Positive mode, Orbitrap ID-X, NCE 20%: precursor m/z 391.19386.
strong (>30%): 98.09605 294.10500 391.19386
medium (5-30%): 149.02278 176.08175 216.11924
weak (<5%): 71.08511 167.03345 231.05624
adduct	[M+H]+
candidate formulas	C20H24F2N4O2 (-0.4 ppm), C14H26N6O7 (+0.7 ppm), C17H33F3O2S2 (-2.1 ppm), C18H29F2N2O3P (-4.6 ppm); 46 CHNOPSFCl formulas within 5 ppm
formula	C20H24F2N4O2
fragments	216.11924 C11H16F2NO+; 176.08175 C9H10N3O+; 98.09605 C6H12N+
groups	amide; piperidine; imidazole
smiles	O=C(C1CC(F)(F)C1)N1CCC(COc2ccc3nc(C4CC4)cn3n2)CC1
